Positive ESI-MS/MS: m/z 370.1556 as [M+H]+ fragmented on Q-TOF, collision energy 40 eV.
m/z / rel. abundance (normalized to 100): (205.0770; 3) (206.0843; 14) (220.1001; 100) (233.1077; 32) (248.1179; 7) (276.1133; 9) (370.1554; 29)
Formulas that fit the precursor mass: C23H19N3O2 (+1.6 ppm), C17H27ClF3NS (-5.9 ppm), C20H23N3O2S (-7.5 ppm); 76 CHNOPSFCl formulas within 10 ppm. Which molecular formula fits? C23H19N3O2. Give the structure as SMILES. O=C(NCCOc1ccccc1)c1cc(-c2ccncc2)nc2ccccc12.
